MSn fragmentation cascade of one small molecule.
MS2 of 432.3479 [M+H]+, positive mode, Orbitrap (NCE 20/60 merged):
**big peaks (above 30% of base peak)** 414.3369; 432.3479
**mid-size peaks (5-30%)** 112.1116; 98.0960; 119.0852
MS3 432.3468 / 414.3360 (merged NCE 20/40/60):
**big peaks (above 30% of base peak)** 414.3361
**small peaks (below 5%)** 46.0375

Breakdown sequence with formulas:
C27H46NO3+, minus H2O gives C27H44NO2+
- Give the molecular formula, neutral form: C27H45NO3
- Resolved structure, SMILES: CC1CCC2N(C1)CC1C3CC4C(CC(O)C5CC(O)CCC54C)C3CCC1C2(C)O
- Name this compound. Peimine
- Organism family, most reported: Liliaceae
